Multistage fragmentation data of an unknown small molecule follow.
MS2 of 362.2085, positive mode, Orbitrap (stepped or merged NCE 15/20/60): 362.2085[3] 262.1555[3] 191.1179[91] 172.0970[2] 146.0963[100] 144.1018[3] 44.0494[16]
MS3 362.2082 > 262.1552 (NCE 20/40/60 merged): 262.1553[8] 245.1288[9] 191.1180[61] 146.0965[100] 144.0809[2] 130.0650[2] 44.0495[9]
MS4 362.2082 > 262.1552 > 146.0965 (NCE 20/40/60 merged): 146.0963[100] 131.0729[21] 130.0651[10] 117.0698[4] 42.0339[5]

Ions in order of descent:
C19H28N3O4+ -(C5H8O2)-> C14H20N3O2+ -(C4H8N2O2)-> C10H12N+
ADDUCT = [M+H]+
FORMULA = C19H27N3O4
CLASS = Organic acids and derivatives > Carboxylic acids and derivatives > Amino acids, peptides, and analogues
SMILES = CC(NC(=O)C(O)C(C)C)C(=O)NC1C(=O)N(C)CCc2ccccc21
NAME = Semagacestat
